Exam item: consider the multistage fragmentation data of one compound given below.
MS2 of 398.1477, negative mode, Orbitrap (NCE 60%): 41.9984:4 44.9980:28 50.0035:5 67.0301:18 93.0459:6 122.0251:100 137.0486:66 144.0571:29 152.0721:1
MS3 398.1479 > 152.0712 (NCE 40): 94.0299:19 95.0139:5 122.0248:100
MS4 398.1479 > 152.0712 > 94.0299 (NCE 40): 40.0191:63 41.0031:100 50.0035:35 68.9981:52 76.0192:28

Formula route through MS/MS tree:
C19H20N5O5- -(C11H10N4O3)-> C8H10NO2- -(C3H6O)-> C5H4NO-
Q: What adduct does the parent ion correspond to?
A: [M+HCOO]-
Q: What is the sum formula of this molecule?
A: C18H19N5O3
Q: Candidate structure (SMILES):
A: COc1ccc(OC)c(NC(=O)NCc2cccnc2-n2ccnc2)c1
